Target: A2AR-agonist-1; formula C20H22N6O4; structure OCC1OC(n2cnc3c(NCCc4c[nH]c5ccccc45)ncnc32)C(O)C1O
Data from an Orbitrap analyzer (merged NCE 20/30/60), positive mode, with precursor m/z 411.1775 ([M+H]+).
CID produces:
411.1779|5.4 C20H23N6O4+
279.1355|69.8 C15H15N6+
148.0618|7.0 C6H6N5+
144.0807|100.0 C10H10N+
136.0617|51.4 C5H6N5+
117.0698|2.5
